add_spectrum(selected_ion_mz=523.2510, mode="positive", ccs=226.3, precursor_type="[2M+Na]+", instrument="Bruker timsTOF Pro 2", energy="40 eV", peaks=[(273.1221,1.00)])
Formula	C13H18N2O3
Fragments	273.1221 C13H18N2NaO3+
Rdbe	6
